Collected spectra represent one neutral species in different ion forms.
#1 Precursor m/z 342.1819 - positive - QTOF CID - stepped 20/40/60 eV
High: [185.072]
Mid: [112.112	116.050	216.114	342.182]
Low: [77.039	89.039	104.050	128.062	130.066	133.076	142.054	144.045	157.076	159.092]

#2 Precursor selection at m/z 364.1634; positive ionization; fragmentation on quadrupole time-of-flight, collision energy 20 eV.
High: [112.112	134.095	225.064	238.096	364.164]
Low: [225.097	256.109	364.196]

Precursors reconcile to 341.1746 from 342.1819 as [M+H]+, 341.1742 from 364.1634 as [M+Na]+.
formula: C19H23N3O3
fragments: from the [M+Na]+ precursor, 238.096 C12H13N3NaO+; 134.095 C7H13NNa+; 112.112 C7H14N+
smiles: C1(C(=O)O)(N(C)C(=O)c2cn(-c3ccccc3)nc2C)CCCCC1
